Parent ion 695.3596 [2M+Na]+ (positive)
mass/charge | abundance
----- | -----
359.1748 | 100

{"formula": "C18H25FN2O3", "instrument": "Bruker timsTOF Pro 2", "collision_energy": "60 eV", "ccs": "277.4"}
